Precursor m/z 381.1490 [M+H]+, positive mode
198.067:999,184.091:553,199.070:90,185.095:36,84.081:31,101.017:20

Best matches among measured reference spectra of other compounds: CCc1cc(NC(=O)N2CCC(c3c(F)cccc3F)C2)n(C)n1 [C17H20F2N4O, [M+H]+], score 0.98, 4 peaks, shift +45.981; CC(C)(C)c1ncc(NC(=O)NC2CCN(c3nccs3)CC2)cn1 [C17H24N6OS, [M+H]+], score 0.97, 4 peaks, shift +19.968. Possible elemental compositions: C9H24ClF2N8O2P (+0.2 ppm), C19H20N6OS (-0.5 ppm), C14H27ClF2O7 (+1.0 ppm), C16H21ClF4N4 (+6.9 ppm), C14H18ClFN10 (+7.6 ppm); 116 CHNOPSFCl formulas within 10 ppm. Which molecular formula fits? C19H20N6OS. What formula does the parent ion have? C19H21N6OS+. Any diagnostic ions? 84.081 = tetrahydropyridinium (piperidine type). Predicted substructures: urea; benzene ring; piperidine; thiazole; pyrimidine. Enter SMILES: O=C(Nc1cnc(-c2ccccc2)nc1)N1CCC(Nc2nccs2)CC1. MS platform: Bruker timsTOF Pro 2. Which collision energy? 20 eV. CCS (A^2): 186.1.
